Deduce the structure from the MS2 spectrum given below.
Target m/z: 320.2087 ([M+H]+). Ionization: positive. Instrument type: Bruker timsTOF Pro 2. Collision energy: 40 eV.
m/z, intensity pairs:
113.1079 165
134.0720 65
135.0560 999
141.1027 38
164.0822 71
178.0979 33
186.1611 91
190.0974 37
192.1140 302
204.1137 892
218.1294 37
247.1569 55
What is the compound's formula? C16H25N5O2. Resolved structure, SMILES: CCNC(=O)CN1CCCN(C(=O)c2n[nH]c3c2CCC3)CC1. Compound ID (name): 2-(4-{1H,4H,5H,6H-cyclopenta[c]pyrazole-3-carbonyl}-1,4-diazepan-1-yl)-N-ethylacetamide.
